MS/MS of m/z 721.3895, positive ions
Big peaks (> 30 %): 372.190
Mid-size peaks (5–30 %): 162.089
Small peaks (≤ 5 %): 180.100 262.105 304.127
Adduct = [2M+Na]+
Neutral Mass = 349.2002
Formula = C18H27N3O4
Precursor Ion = C36H54N6NaO8+
Smiles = O=C(O)CCC1CCCCN1C(=O)CCc1nc(C2CCCC2)no1
Name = 3-{1-[3-(3-cyclopentyl-1,2,4-oxadiazol-5-yl)propanoyl]piperidin-2-yl}propanoic acid
Instrument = Bruker timsTOF Pro 2
Collision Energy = 60 eV
Ccs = 257.3
